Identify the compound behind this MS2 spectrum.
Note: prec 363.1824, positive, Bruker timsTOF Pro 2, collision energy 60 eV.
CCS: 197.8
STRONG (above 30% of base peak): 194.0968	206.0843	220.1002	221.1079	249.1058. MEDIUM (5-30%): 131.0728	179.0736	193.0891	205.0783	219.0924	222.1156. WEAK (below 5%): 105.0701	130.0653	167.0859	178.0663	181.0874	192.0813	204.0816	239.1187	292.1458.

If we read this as [M+H]+, the neutral should be 363.1824 - 1.0073 = 362.1751 Da.
Entry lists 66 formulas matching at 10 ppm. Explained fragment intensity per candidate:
C9H25F2N8O3P -1.1 ppm, 69%
C12H24FN8O2P +2.0 ppm, 59%
C21H22N4O2 +2.3 ppm, 74%
C11H23FN10OS -2.7 ppm, 57%
C13H23F5N4O2 +2.8 ppm, 51%
Record: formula C21H22N4O2; mass accuracy +2.3 ppm; RDBE 13; chosen by fragment support.
Here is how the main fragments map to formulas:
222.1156 C15H14N2+, loss of C6H9N2O2
221.1079 C15H13N2+, loss of C6H10N2O2
220.1002 C15H12N2+, loss of C6H11N2O2
219.0924 C15H11N2+, loss of C6H12N2O2
206.0843 C14H10N2+, loss of C7H13N2O2
205.0783 C14H9N2+, loss of C7H14N2O2
192.0813 C14H10N+, loss of C7H13N3O2
Rough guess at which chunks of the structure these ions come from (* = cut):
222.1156 *c1ccc2c(c1)ncn2-c1cc(C)ccc1C
221.1079 *c1ccc2c(c1)ncn2-c1cc(C)ccc1C
220.1002 *c1ccc2c(c1)ncn2-c1cc(C)ccc1C
219.0924 *c1ccc2c(c1)ncn2-c1cc(C)ccc1C
The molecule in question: 4-[1-(2,5-dimethylphenyl)-1H-1,3-benzodiazole-5-carbonyl]-3-methylpiperazin-2-one (C21H22N4O2), SMILES Cc1ccc(C)c(-n2cnc3cc(C(=O)N4CCNC(=O)C4C)ccc32)c1.
